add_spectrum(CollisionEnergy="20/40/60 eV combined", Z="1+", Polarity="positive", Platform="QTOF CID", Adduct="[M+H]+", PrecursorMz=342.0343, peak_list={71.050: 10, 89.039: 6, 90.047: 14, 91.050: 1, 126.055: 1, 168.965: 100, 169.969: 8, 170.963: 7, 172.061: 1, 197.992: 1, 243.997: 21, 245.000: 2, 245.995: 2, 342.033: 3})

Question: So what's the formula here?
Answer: C14H16BrNO4
Question: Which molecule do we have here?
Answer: 2-{N-[(3-bromophenyl)methyl]-1-(oxolan-2-yl)formamido}acetic acid
Question: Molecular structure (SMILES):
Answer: O=C(O)CN(Cc1cccc(Br)c1)C(=O)C1CCCO1
